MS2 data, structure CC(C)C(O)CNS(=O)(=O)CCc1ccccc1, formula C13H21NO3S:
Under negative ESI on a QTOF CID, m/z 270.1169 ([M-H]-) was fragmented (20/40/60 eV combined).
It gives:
63.961 (5) 64.970 (24) 75.985 (19) 100.076 (47) 102.092 (65) 148.040 (4) 148.043 (5) 166.055 (100)
CCS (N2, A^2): 167.3
